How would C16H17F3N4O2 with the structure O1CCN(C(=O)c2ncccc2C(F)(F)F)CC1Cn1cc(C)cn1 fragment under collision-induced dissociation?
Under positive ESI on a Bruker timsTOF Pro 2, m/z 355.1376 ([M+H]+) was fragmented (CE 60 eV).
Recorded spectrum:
low abundance (up to 5%): 83.0611 [C4H7N2+]; 94.0658 | less abundant (5 to 30%): 173.0328 [C7H4F3N2+]; 139.0873; 153.0267; 208.1088 [C10H14N3O2+]; 95.0613; 126.0158; 121.0765 [C7H9N2+] | abundant (over 30%): 146.0218 [C6H3F3N+]
CCS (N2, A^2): 172.5
